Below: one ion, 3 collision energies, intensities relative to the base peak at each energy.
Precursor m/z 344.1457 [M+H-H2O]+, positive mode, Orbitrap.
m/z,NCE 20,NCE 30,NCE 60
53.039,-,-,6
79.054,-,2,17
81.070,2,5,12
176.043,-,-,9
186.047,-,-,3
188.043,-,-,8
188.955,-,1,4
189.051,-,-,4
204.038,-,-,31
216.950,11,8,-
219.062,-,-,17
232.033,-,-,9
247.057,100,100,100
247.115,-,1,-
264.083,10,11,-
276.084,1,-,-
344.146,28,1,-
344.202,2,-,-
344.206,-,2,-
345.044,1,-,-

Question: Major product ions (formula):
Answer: 264.083 C14H12F2NO2+; 247.057 C14H9F2O2+; 219.062 C13H9F2O+; 204.038 C12H6F2O+; 81.070 C6H9+; 79.054 C6H7+
Question: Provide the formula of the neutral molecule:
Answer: C20H21F2NO3
Question: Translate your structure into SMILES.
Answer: COc1ccc(-c2ccc(C(=O)NCCC3(O)CCC3)c(F)c2)c(F)c1
